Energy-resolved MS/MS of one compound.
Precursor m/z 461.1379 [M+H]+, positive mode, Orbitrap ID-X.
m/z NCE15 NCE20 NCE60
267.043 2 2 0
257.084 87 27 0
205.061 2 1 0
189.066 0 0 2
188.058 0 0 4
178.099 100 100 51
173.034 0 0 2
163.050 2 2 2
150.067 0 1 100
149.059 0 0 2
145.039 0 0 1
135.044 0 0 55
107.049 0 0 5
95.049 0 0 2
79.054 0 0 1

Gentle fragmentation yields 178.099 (C11H14O2+) as the main ion, while stronger fragmentation makes 150.067 (C9H10O2+) the main ion.
- Annotate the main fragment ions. 257.084 C12H17O4S+; 178.099 C11H14O2+; 150.067 C9H10O2+; 135.044 C8H7O2+
- Formula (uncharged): C22H24N2O7S
- Molecular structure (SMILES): c1cc(C(CS(C)(=O)=O)N2C(=O)c3cccc(NC(C)=O)c3C2=O)cc(OCC)c1OC
- Name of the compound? Apremilast
